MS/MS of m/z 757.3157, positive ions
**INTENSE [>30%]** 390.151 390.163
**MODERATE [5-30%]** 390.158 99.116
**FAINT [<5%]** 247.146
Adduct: [2M+Na]+
Formula: C19H21N5O3
Fragments: 99.116 C7H15+
Rdbe: 12
Smiles: O=C(CCC1CCOCC1)Nc1ccc(-n2ncc3c(=O)[nH]cnc32)cc1
Instrument: Bruker timsTOF Pro 2
Collision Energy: 40 eV
